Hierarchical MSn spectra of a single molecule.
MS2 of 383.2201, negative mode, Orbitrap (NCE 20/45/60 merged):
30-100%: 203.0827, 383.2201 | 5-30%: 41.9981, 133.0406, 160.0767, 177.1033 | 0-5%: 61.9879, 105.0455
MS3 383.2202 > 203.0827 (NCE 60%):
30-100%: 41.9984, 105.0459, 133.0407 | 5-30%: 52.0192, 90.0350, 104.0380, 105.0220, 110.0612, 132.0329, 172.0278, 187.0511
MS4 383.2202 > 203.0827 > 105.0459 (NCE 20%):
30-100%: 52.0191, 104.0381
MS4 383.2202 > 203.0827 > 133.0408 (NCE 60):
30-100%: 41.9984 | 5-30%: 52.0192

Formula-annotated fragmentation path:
C20H27N6O2- -(C9H16N4)-> C11H11N2O2- -(C5H6O2)-> C6H5N2-
C20H27N6O2- -(C9H16N4)-> C11H11N2O2- -(C4H6O)-> C7H5N2O-
Adduct: [M-H]-
Formula: C20H28N6O2
Smiles: CC(C)C(=O)Nc1ccc(NC(=O)N2CCN(Cc3nccn3C)CC2)cc1
